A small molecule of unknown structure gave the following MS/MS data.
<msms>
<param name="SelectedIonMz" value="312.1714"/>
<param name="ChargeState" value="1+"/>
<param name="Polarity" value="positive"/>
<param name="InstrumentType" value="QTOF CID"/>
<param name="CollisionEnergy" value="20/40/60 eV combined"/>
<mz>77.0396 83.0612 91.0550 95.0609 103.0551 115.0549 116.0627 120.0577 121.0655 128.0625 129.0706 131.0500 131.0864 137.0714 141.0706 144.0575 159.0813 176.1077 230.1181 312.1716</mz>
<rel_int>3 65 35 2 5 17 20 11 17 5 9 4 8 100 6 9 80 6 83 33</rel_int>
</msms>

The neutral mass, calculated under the [M+H]+ assumption, is 312.1714 - 1.0073 = 311.1641 Da.
24 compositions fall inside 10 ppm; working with C18H21N3O2 (+2.4 ppm; RDBE 10).
Fragment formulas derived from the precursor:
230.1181 C14H16NO2+, loss of C4H6N2
159.0813 C11H11O+, loss of C7H11N3O
137.0714 C7H9N2O+, loss of C11H13NO
116.0627 C9H8+, loss of C9H14N3O2
115.0549 C9H7+, loss of C9H15N3O2
91.0550 C7H7+, loss of C11H15N3O2; benzyl/tropylium
83.0612 C4H7N2+, loss of C14H15NO2
The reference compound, C#CCOc1ccc(CCNC(=O)CCn2cc(C)cn2)cc1, has the formula C18H21N3O2.
